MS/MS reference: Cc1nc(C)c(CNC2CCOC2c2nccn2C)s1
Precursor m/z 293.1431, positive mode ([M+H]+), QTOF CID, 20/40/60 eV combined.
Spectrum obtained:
{"mz_values": [126.0379,168.1137,85.0106,150.1033,293.1419,180.1140,123.0915,95.0600], "intensity_values": [100,23,21,12,7,7,4,3], "annotation": ["C6H8NS+","C8H14N3O+","","C8H12N3+","C14H21N4OS+","C9H14N3O+","C7H11N2+","C5H7N2+"]}
